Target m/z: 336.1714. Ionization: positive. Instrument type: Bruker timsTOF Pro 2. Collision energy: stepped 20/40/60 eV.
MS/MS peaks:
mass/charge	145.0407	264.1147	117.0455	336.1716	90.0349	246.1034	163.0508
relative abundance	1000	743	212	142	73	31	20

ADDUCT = [M+H]+
NEUTRAL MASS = 335.1634
PRECURSOR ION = C20H22N3O2+
FRAGMENTS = 264.1147 C16H14N3O+; 145.0407 C8H5N2O+; 117.0455 C7H5N2+
FORMULA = C20H21N3O2
RDBE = 12
GROUPS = amide, benzene ring, pyridine, morpholine, imidazole
SMILES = CC1(C)COC(c2ccccc2)CN1C(=O)c1cn2ccccc2n1
